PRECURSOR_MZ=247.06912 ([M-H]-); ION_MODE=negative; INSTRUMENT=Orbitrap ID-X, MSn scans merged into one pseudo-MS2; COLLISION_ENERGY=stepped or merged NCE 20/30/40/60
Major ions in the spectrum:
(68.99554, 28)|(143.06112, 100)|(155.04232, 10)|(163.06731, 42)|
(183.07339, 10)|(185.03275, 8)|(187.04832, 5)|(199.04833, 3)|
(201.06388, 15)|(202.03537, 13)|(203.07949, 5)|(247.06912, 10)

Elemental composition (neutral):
C10H11F3N2O2
Q: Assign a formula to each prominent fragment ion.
202.03537 C8H5F3N2O-, 201.06388 C9H8F3N2-, 185.03275 C8H4F3N2-, 183.07339 C9H9F2N2-, 163.06731 C9H8FN2-, 155.04232 C7H5F2N2-, 143.06112 C9H7N2-, 68.99554 CF3-
Predicted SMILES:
O=C(O)Cn1nc(C(F)(F)F)c2c1CCCC2
